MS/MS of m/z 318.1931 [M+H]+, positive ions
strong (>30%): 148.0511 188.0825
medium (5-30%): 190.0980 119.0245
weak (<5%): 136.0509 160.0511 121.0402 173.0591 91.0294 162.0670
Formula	C16H23N5O2
Fragments	190.0980 C10H12N3O+, 188.0825 C10H10N3O+, 148.0511 C7H6N3O+
Rdbe	8
Smiles	C(=O)(Nc1ccc(N2CCCC2)nc1)N1CCC(C(N)=O)CC1
Instrument	Bruker timsTOF Pro 2
Collision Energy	60 eV
Ccs	182.9
